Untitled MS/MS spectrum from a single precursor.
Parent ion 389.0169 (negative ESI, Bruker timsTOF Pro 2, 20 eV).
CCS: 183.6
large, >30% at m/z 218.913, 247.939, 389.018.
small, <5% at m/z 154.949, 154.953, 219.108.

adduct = [M-H]-
fragments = 247.939 C7H7BrNO2S-; 218.913 C6H4BrO2S-; 154.949 C6H4Br-
formula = C14H19BrN2O4S
groups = carboxylic acid; tertiary amine; sulfonamide; benzene ring; piperidine; aryl bromide
smiles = CN1CCCC(N(C)S(=O)(=O)c2ccc(C(=O)O)cc2Br)C1
